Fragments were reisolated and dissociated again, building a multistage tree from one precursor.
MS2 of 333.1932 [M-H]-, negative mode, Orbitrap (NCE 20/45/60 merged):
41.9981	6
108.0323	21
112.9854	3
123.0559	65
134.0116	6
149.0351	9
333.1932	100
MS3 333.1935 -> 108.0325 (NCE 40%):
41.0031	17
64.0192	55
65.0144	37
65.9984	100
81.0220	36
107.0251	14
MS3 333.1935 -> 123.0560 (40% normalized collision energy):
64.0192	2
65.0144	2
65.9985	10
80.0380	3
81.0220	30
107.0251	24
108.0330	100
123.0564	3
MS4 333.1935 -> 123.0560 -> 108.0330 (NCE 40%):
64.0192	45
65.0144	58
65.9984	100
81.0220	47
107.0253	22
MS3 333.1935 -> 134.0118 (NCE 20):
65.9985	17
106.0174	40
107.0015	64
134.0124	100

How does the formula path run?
C17H25N4O3- -(C12H21N2O2)-> C5H4N2O-
C17H25N4O3- -(C11H18N2O2)-> C6H7N2O- -(CH3)-> C5H4N2O-
C17H25N4O3- -(C11H23N2O)-> C6H2N2O2-
Neutral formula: C17H26N4O3
Structural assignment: N1(C(=O)Nc2ccnc(OC)c2)CCN(C2CCOCC2)CC1C
